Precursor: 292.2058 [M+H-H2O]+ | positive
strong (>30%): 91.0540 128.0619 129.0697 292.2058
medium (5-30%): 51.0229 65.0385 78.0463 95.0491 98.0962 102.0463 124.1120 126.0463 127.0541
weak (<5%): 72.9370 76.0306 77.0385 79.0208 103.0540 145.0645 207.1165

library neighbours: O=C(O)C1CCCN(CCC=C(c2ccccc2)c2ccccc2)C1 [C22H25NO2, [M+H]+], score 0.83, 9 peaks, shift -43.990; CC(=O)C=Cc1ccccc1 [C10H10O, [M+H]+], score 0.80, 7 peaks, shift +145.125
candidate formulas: C21H27NO (-0.6 ppm), C13H29ClFN5 (-1.5 ppm), C16H27F4N (+3.6 ppm), C14H24FN7 (+4.4 ppm); 7 CHNOPSFCl formulas within 5 ppm
formula: C21H27NO
precursor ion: C21H26N+
diagnostic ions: 77.0385 = phenyl
class: Benzene and substituted derivatives / Diphenylmethanes
name: Diphenidol
smiles: OC(CCCN1CCCCC1)(c1ccccc1)c1ccccc1
instrument: Orbitrap ID-X, MSn scans merged into one pseudo-MS2
collision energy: stepped or merged NCE 20/30/40/45/60
